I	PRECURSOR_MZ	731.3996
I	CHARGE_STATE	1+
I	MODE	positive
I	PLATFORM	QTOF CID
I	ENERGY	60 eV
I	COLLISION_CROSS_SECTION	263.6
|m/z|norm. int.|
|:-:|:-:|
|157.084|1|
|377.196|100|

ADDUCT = [2M+Na]+
FORMULA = C20H26N4O2
FRAGMENTS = 377.196 C20H26N4NaO2+
